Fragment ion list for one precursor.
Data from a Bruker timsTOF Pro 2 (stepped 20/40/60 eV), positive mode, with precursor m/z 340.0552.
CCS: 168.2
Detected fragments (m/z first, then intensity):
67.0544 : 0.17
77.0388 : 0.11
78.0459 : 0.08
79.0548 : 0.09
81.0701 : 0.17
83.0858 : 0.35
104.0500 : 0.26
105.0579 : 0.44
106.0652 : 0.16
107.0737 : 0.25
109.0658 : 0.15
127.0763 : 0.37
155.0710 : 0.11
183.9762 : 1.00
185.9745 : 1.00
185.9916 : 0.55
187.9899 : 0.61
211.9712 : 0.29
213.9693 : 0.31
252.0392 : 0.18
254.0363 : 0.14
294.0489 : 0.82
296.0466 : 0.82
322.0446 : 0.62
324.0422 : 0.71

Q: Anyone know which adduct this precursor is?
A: [M+H]+
Q: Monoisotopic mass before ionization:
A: 339.0470
Q: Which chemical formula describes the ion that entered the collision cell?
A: C15H19BrNO3+
Q: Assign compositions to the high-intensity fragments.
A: 322.0446 C15H17BrNO2+, 294.0489 C14H17BrNO+, 183.9762 C7H7BrN+
Q: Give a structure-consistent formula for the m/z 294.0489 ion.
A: C14H17BrNO+
Q: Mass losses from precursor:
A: H2O (water) to 322.0446, CH2O2 (formic acid (or H2O + CO)) to 294.0489
Q: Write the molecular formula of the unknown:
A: C15H18BrNO3
Q: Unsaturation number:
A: 7
Q: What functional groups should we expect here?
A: carboxylic acid; amide; benzene ring; aryl bromide
Q: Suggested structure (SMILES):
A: Cc1ccc(NC(=O)CC2(C(=O)O)CCCC2)c(Br)c1
